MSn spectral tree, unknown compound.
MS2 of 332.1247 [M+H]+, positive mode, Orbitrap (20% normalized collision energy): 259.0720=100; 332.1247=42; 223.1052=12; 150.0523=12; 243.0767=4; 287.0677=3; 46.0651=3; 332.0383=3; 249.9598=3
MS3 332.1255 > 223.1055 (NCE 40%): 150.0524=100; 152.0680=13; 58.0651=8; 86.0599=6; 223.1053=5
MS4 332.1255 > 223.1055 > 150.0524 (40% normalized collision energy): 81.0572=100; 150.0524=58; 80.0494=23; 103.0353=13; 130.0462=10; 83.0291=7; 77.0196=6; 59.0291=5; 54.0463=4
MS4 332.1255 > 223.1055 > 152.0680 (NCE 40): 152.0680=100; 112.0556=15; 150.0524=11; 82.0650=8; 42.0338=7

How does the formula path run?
C11H21F3N3O3S+ -(C2H7NO2S)-> C9H14F3N2O+ -(C3H7NO)-> C6H7F3N+
C11H21F3N3O3S+ -(C2H7NO2S)-> C9H14F3N2O+ -(C3H5NO)-> C6H9F3N+
{"formula": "C11H20F3N3O3S", "smiles": "CCNC(=O)CN1CC(C(F)(F)F)C(S(=O)(=O)N(C)C)C1"}
